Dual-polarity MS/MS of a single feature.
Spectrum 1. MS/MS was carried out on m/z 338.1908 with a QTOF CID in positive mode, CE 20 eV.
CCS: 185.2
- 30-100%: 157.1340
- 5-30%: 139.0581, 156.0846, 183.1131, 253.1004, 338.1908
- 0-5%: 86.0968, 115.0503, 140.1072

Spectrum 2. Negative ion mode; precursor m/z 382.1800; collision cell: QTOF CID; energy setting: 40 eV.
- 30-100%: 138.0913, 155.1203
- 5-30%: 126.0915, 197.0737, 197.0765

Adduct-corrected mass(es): 337.1835 from 338.1908 as [M+H]+; 337.1818 from 382.1800 as [M+HCOO]-.
{"formula": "C17H27N3O2S", "fragments": "from the [M+H]+ precursor, 253.1004 C12H17N2O2S+, 183.1131 C9H15N2O2+, 157.1340 C8H17N2O+, 156.0846 C8H14NS+, 139.0581 C8H11S+", "smiles": "c1(C(C)(C)CNC(=O)NCCC(=O)NC2CCCC2)cccs1"}
